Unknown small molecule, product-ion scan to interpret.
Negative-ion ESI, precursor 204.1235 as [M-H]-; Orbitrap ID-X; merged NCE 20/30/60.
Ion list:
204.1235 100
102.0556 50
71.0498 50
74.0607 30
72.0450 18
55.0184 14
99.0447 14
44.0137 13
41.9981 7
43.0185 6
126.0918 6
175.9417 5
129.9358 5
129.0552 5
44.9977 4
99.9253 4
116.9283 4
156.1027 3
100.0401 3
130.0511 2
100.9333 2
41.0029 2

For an [M-H]- ion, the uncharged species has mass 204.1235 + 1.0073 = 205.1308 Da.
The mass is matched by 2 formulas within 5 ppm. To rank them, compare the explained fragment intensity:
C9H19NO4 -3.1 ppm, 92%
C10H20FNS +3.5 ppm, 0%
m/z 102.0556 fits C4H8NO2- from C9H19NO4 but has no sub-formula in C10H20FNS.
Selected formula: C9H19NO4 (error -3.1 ppm, RDBE 1).
Explained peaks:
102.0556 C4H8NO2-, loss of C5H10O2
99.0447 C5H7O2-, loss of C4H11NO2
74.0607 C3H8NO-, loss of C6H10O3
72.0450 C3H6NO-, loss of C6H12O3
71.0498 C4H7O-, loss of C5H11NO3
55.0184 C3H3O-, loss of C6H15NO3
44.0137 CH2NO-, loss of C8H16O3
43.0185 C2H3O-, loss of C7H15NO3
41.9981 CNO-, loss of C8H18O3; cyanate
Best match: CC(C)(CO)C(O)C(=O)NCCCO [C9H19NO4]
Name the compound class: Lipids and lipid-like molecules > Fatty Acyls > Fatty amides
